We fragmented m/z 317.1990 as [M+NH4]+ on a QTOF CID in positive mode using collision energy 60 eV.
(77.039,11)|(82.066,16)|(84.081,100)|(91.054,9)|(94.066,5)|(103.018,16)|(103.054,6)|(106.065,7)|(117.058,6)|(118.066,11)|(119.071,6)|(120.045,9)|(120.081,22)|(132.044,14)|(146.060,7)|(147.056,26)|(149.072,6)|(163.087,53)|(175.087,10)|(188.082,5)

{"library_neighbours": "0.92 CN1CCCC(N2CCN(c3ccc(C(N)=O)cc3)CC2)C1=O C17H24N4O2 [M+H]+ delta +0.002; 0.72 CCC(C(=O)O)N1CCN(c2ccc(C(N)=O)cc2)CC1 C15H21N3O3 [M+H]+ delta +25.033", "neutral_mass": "299.1667", "candidate_formulas": "C9H26ClN7S (-2.4 ppm), C14H25N3O2S (-5.3 ppm), C22H21N (-7.4 ppm); 22 CHNOPSFCl formulas within 10 ppm", "formula": "C14H25N3O2S", "smiles": "CC1CCN(Cc2c[nH]nc2C(C)(C)C)CCS1(=O)=O"}
